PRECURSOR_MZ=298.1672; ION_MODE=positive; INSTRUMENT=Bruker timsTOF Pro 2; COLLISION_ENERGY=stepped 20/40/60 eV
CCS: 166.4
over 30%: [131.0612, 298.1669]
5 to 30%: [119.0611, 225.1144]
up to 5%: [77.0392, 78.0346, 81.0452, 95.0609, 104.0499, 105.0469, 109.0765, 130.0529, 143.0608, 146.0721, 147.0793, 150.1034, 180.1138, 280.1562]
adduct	[M+H]+
fragments	131.0612 C8H7N2+; 119.0611 C7H7N2+; 104.0499 C7H6N+; 95.0609 C5H7N2+
formula	C16H19N5O
rdbe	10
groups	secondary amine, pyridine, imidazole
smiles	Cn1ccnc1C1OCCC1NCc1cccc2nccn12
